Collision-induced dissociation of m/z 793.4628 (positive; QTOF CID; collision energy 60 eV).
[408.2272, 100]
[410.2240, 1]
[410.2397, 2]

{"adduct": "[2M+Na]+", "neutral_mass": "385.2365", "formula": "C22H31N3O3"}
